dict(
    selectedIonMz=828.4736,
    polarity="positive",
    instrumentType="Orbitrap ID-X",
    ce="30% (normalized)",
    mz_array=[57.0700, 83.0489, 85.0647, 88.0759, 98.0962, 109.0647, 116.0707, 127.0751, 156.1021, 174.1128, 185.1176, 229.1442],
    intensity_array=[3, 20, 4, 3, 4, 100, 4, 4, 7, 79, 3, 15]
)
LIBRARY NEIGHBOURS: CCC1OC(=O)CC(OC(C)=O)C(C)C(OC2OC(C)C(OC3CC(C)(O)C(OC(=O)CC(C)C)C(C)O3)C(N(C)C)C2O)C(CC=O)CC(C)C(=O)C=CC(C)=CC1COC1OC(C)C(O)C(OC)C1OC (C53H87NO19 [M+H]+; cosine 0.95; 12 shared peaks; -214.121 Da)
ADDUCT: [M+H]+
NEUTRAL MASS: 827.4667
FORMULA: C42H69NO15
RDBE: 9
CLASS: Organic oxygen compounds > Organooxygen compounds > Carbohydrates and carbohydrate conjugates
SMILES: COC1C(OC(C)=O)CC(=O)OC(C)CC=CC=CC(O)C(C)CC(CC=O)C1OC1OC(C)C(OC2CC(C)(O)C(OC(=O)CC(C)C)C(C)O2)C(N(C)C)C1O
NAME: josamycin
